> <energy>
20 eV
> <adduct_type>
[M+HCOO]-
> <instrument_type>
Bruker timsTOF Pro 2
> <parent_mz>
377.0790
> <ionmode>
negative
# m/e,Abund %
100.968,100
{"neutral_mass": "332.0806", "candidate_formulas": "C14H15F3N2O2S (+0.5 ppm), C11H16N4O6S (+5.2 ppm), C15H18ClFO5 (-5.7 ppm), C16H22ClFS2 (-8.3 ppm), C18H15F2O2P (+9.1 ppm); 93 CHNOPSFCl formulas within 10 ppm", "formula": "C14H15F3N2O2S", "fragments": "100.968 CF3S-", "groups": "amide, lactam, thioether, benzene ring, trifluoromethyl", "name": "3-(2-oxopyrrolidin-1-yl)-N-{2-[(trifluoromethyl)sulfanyl]ethyl}benzamide", "smiles": "O=C(NCCSC(F)(F)F)c1cccc(N2CCCC2=O)c1"}
